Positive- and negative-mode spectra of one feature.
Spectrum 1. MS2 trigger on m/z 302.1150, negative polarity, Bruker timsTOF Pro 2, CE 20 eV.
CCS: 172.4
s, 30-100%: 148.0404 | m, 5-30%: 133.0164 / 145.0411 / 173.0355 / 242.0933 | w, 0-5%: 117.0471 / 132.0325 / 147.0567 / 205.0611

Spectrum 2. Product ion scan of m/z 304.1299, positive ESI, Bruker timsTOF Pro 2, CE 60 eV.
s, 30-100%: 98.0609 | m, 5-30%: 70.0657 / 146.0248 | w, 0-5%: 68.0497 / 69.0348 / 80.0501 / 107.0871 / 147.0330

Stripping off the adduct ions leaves 303.1223 from 302.1150 as [M-H]-; 303.1226 from 304.1299 as [M+H]+.
What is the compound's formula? C15H17N3O4
MS2 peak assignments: from the [M+H]+ precursor, 147.0330 C8H5NO2+; 146.0248 C8H4NO2+; 98.0609 C5H8NO+; 70.0657 C4H8N+
Output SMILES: COc1cc(C#N)ccc1OCC(=O)NC1CC(=O)N(C)C1
